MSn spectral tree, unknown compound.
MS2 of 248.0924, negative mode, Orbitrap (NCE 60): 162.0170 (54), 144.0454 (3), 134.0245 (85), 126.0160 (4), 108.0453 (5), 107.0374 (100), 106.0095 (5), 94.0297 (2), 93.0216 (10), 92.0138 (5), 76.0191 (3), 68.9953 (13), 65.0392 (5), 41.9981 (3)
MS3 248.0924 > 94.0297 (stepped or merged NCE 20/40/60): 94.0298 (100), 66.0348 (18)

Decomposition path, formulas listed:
C13H14NO4- -(C8H10O3)-> C5H4NO-
Identify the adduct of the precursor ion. [M-H]-. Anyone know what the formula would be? C13H15NO4. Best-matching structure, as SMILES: COc1ccccc1N1CC(C(=O)O)CCC1=O. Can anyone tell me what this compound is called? 1-(2-methoxyphenyl)-6-oxopiperidine-3-carboxylic acid.
